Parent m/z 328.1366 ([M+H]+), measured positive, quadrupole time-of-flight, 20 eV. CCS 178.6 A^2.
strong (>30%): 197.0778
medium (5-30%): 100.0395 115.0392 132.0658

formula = C16H19F2NO4
precursor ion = C16H20F2NO4+
fragments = 197.0778 C11H11F2O+; 132.0658 C5H10NO3+; 115.0392 C5H7O3+; 100.0395 C4H6NO2+
smiles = C1(NC(=O)CCC(=O)OC)CCCc2cc(OC(F)F)ccc21
